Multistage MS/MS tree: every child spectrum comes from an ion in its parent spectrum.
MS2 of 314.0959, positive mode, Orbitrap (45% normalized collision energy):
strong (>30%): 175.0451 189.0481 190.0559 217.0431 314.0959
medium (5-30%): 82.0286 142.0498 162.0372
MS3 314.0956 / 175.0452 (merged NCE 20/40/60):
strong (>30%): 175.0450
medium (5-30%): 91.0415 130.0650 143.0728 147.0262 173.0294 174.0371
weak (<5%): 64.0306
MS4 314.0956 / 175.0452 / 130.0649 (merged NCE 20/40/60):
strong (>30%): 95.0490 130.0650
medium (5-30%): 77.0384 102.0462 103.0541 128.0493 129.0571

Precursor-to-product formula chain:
C16H16N3O2S+, minus C6H7N2O2 gives C10H9NS+, minus CHS gives C9H8N+
1. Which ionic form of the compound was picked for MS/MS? [M+H]+
2. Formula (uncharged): C16H15N3O2S
3. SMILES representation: Cc1noc(C)c1C(=O)NCc1ccnc(-c2cccs2)c1
